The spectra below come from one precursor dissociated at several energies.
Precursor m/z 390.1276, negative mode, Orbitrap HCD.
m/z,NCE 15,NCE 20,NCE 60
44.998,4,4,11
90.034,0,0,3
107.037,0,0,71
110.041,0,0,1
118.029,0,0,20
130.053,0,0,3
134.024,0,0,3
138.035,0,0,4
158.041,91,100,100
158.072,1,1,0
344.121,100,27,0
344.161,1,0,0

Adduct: [M+HCOO]-
Fragments: 344.121 C18H16F2N3O2-, 118.029 C7H4NO-, 107.037 C6H5NO-
Formula: C18H17F2N3O2
Smiles: CCn1cc(NC(=O)Nc2ccc(OC(F)F)cc2)c2ccccc21
